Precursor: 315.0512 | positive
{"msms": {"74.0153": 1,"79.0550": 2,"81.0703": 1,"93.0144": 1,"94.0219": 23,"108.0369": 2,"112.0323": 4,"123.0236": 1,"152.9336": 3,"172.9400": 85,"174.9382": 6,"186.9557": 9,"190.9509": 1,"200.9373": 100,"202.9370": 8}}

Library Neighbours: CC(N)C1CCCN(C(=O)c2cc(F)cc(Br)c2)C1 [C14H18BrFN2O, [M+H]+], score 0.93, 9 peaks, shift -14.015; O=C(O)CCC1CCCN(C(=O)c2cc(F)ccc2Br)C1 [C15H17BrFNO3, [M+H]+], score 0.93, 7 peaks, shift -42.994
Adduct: [M+H]+
Formula: C13H16BrFN2O
Fragments: 172.9400 C6H3BrF+, 94.0219 C6H3F+
Rdbe: 6
Groups: amide, primary amine, benzene ring, piperidine, aryl fluoride, aryl bromide
Smiles: NCC1CCCCN1C(=O)c1ccc(F)cc1Br
Instrument: Bruker timsTOF Pro 2
Collision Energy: 60 eV
Ccs: 162.0
